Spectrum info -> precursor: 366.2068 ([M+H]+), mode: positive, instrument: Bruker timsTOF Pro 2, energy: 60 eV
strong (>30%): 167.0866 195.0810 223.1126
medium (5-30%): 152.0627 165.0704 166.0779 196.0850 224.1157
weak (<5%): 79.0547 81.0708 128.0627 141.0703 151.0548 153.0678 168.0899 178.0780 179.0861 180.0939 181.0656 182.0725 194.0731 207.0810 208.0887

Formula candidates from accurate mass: C23H27NO3 (+1.2 ppm), C11H27F4N7S (+2.9 ppm), C17H29F2NO5 (-5.1 ppm), C20H31NO3S (-8.1 ppm); 40 CHNOPSFCl formulas within 10 ppm. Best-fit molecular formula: C23H27NO3. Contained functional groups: amide, alcohol, benzene ring. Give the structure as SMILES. C1CCOc2ccc(-c3ccc(CNC(=O)C4CCC(O)CC4)cc3)cc21.
